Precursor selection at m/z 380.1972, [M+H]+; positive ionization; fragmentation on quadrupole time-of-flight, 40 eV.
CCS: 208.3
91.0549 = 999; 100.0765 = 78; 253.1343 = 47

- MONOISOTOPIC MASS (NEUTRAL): 379.1896
- Formulas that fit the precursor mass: C22H25N3O3 (+0.9 ppm), C17H28F3N3OS (-1.6 ppm), C13H30N7O2PS (-5.3 ppm), C11H27F2N5O7 (+5.5 ppm); 58 CHNOPSFCl formulas within 10 ppm
- Which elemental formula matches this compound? C22H25N3O3
- Top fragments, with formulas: 253.1343 C16H17N2O+; 100.0765 C5H10NO+; 91.0549 C7H7+
- Hallmark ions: 100.0765 = methylene-morpholinium, 91.0549 = benzyl/tropylium
- Annotated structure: CC1CN(Cc2ccccc2)CC(C(=O)Nc2ccc3c(c2)NC(=O)CC3)O1
